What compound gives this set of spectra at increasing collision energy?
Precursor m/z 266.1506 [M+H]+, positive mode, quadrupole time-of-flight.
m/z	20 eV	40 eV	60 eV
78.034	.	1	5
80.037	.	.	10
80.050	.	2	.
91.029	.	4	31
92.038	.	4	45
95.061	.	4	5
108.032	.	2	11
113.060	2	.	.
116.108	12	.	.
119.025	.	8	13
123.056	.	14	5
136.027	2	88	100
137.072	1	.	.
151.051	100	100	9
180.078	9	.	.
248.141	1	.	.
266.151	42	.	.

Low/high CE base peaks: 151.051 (C7H7N2O2+) / 136.027 (C6H4N2O2+).
- Give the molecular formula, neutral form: C13H19N3O3
- Canonical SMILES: COc1ncccc1NC(=O)N1CC(C(C)(C)O)C1
